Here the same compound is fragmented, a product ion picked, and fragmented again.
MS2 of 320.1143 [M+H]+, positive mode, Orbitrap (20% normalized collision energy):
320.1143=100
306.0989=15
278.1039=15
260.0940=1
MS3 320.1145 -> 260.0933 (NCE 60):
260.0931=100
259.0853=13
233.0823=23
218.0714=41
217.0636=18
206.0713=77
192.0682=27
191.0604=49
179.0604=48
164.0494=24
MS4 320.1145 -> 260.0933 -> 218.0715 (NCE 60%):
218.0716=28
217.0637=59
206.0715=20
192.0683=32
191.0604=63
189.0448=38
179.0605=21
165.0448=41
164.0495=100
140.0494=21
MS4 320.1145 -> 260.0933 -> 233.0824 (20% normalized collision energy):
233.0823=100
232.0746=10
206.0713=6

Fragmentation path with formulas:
C17H14N5O2+ -(C2H4O2)-> C15H10N5+ -(CH2N2)-> C14H8N3+
C17H14N5O2+ -(C2H4O2)-> C15H10N5+ -(CHN)-> C14H9N4+
1. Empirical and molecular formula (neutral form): C17H13N5O2
2. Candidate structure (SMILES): n1ccc(-c2nc(C(=O)OC)cc3c2[nH]c2ccccc23)nc1N
